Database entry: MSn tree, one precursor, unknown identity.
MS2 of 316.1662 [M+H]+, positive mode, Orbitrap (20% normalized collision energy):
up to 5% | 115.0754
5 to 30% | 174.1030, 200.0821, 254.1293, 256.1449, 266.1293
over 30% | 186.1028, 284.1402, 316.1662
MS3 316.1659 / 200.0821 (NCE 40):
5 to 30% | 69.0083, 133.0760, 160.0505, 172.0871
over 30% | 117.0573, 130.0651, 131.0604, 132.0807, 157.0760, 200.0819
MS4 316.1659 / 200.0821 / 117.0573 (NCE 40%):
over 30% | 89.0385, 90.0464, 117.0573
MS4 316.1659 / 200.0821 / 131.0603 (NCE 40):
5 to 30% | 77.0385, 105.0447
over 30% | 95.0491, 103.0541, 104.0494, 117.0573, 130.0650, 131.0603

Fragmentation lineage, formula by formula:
C17H22N3O3+, minus C6H12O2 gives C11H10N3O+
Which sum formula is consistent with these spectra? C17H21N3O3
Structure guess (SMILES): O1CCC(OC)(C(=O)Nc2cc(C)n(-c3ccccc3)n2)CC1
